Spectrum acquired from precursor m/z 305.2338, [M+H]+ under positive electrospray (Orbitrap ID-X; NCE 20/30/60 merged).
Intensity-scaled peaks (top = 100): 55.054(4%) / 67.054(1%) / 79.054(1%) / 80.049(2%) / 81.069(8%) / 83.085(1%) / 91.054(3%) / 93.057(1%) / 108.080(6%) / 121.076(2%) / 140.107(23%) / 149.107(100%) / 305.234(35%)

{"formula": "C17H28N4O", "smiles": "C1CC(C(=O)NCc2nc(C)n3c2CCCC3)CC(C)N1C"}
